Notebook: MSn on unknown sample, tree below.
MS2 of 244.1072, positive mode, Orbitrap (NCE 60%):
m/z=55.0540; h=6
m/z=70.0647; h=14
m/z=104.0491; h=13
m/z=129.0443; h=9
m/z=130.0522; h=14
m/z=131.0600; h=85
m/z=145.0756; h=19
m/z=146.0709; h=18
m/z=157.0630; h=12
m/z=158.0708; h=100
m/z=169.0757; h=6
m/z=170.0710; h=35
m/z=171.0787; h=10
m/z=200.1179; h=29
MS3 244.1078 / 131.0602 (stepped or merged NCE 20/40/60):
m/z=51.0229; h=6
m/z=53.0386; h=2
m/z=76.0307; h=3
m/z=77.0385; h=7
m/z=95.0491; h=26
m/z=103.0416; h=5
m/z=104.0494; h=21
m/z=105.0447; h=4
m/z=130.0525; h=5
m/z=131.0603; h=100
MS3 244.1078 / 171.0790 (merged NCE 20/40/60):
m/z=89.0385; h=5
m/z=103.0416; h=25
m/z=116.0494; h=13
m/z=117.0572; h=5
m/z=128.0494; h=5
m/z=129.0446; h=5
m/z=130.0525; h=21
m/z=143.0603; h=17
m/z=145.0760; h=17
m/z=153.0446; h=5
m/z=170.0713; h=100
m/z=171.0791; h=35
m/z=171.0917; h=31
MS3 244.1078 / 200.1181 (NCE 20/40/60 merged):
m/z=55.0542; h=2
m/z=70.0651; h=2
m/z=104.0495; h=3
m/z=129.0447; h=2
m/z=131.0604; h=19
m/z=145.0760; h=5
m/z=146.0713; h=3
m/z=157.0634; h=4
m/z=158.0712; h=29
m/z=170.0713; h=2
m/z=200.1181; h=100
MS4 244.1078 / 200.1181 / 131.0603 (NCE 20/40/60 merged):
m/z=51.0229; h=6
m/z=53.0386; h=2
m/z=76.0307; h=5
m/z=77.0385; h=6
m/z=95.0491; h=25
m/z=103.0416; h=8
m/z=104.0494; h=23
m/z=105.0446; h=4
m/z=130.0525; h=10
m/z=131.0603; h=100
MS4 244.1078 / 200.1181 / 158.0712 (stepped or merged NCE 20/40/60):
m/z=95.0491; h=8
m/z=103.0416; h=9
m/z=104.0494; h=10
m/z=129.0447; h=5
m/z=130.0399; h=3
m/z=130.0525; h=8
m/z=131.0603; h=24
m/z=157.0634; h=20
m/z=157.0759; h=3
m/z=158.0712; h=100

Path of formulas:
C13H14N3O2+, minus C5H7NO2 gives C8H7N2+
C13H14N3O2+, minus C3H5O2 gives C10H9N3+
C13H14N3O2+, minus CO2 gives C12H14N3+, minus C4H7N gives C8H7N2+
C13H14N3O2+, minus CO2 gives C12H14N3+, minus C3H6 gives C9H8N3+
What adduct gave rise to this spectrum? [M+H]+. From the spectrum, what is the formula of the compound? C13H13N3O2. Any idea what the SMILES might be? O=C(O)C1CCCN1c1ncnc2ccccc12.
